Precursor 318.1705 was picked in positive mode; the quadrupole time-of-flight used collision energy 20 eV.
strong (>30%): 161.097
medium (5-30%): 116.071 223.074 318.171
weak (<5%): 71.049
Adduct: [M+H]+
Precursor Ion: C18H24NO4+
Fragments: 161.097 C11H13O+, 116.071 C5H10NO2+, 71.049 C4H7O+
Formula: C18H23NO4
Groups: carboxylic acid, amide, methoxy, benzene ring, pyrrolidine
Smiles: COc1ccc2c(c1)CCCC2CC(=O)N1CCC(C(=O)O)C1
